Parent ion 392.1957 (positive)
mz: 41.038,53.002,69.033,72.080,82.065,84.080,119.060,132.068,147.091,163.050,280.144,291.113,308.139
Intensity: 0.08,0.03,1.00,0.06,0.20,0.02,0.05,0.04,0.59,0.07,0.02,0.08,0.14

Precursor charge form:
[M+H]+
What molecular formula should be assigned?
C23H25N3O3
SMILES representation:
CCC1=Nc2ccccc2N=C(NC(=O)C2CC2)C1c1ccc(OC)c(OC)c1
Instrument:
Orbitrap ID-X
Collision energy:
NCE 60
